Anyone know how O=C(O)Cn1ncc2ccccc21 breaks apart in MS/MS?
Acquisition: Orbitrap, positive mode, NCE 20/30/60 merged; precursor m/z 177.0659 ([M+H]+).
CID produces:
below 5%: 86.0035,53.0385,51.0228 | 5-30%: 95.0490,177.0660 [C9H9N2O2+],104.0493,103.0540,77.0384 [C6H5+],105.0446 | above 30% of base peak: 131.0601 [C8H7N2+]
